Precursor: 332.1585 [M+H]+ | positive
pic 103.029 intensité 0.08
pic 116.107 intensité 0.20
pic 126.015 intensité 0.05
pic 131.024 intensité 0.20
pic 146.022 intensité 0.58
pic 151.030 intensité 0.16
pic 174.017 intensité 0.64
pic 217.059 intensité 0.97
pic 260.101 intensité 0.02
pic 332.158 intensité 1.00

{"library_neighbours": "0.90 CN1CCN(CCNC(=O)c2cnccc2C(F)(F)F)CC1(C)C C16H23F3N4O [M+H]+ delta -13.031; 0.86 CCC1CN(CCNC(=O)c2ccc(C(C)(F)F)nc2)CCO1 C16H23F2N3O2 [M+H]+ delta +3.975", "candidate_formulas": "C15H20F3N3O2 (+1.4 ppm), C12H22ClN7O2 (-3.4 ppm), C13H19F6N3 (+8.8 ppm), C13H28ClFNO3P (+9.9 ppm); 43 CHNOPSFCl formulas within 10 ppm", "formula": "C15H20F3N3O2", "fragments": "217.059 C9H8F3N2O+, 174.017 C7H3F3NO+, 146.022 C6H3F3N+, 131.024 C7H3N2O+, 116.107 C6H14NO+", "smiles": "CC1(C)CN(CCNC(=O)c2cnccc2C(F)(F)F)CCO1", "instrument": "Bruker timsTOF Pro 2", "collision_energy": "20/40/60 eV combined", "ccs": "169.4"}
